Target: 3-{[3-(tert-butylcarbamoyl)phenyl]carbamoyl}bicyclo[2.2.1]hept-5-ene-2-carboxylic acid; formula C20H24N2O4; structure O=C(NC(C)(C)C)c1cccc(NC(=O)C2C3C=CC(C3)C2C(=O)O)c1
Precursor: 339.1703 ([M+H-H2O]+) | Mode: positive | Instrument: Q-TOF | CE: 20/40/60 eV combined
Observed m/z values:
mz	Relative
77.0389	5
116.0503	7
128.0503	15
132.0453	6
146.0610	18
172.0403	17
174.0558	50
200.0350	53
217.0614	100
273.1239	14
283.1082	57
339.1708	25
